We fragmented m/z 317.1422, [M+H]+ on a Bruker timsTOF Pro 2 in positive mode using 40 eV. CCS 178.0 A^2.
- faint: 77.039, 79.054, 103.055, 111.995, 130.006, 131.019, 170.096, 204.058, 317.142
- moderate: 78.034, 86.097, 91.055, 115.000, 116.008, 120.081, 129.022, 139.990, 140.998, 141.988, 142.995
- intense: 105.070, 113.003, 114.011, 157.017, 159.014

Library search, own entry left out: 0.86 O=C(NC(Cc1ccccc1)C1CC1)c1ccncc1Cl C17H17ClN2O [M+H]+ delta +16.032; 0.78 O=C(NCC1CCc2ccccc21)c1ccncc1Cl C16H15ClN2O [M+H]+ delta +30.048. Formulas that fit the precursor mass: C18H21ClN2O (+2.2 ppm), C12H23ClF2N2O3 (-5.1 ppm), C14H25N2O2PS (-7.9 ppm); 46 CHNOPSFCl formulas within 10 ppm. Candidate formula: C18H21ClN2O. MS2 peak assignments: 157.017 C6H6ClN2O+, 140.998 C6H4ClNO+, 139.990 C6H3ClNO+, 114.011 C5H5ClN+, 105.070 C8H9+, 91.055 C7H7+, 86.097 C5H12N+, 78.034 C5H4N+. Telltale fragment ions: 91.055 = benzyl/tropylium. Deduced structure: c1cccc(CC(NC(=O)c2ccncc2Cl)C(C)(C)C)c1.
